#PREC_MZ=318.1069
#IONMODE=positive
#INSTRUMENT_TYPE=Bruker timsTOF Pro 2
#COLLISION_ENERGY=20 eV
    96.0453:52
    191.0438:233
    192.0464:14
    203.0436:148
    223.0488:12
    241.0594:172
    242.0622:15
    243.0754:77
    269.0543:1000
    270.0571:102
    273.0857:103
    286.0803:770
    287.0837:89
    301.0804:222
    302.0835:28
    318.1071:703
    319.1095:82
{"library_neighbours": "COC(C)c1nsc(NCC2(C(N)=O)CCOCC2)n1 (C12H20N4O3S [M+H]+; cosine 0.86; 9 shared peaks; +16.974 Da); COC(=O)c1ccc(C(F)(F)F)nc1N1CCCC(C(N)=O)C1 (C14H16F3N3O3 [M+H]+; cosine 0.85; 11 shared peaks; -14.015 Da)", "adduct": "[M+H]+", "candidate_formulas": "C10H16ClN7O3 (-2.2 ppm), C13H14F3N3O3 (+2.8 ppm), C15H15N3O5 (-4.9 ppm); 53 CHNOPSFCl formulas within 10 ppm", "formula": "C13H14F3N3O3", "fragments": "301.0804 C13H12F3N2O3+; 286.0803 C12H11F3N3O2+; 273.0857 C12H12F3N2O2+; 269.0543 C12H8F3N2O2+; 241.0594 C11H8F3N2O+; 203.0436 C8H6F3N2O+; 191.0438 C7H6F3N2O+", "smiles": "C(N)(=O)C1CCN(c2nc(C(F)(F)F)ccc2C(=O)OC)C1"}
